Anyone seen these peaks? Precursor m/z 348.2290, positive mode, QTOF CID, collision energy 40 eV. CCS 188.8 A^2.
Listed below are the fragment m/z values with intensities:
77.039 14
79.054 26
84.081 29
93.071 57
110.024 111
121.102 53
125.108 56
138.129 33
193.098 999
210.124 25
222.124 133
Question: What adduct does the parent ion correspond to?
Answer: [M+H]+
Question: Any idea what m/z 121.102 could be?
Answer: C9H13+
Question: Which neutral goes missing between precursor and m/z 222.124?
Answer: C8H14O
Question: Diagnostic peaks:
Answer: 84.081 = tetrahydropyridinium (piperidine type)
Question: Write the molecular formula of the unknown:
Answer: C19H29N3O3
Question: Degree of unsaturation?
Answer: 7
Question: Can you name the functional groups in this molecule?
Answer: amide; alcohol; piperidine; pyrimidine
Question: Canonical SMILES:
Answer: Cc1nc(C(C)(C)C)[nH]c(=O)c1C(=O)N1CCC2(O)CCCCC2C1
Question: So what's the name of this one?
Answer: 5-(4a-hydroxy-decahydroisoquinoline-2-carbonyl)-2-tert-butyl-6-methyl-3,4-dihydropyrimidin-4-one
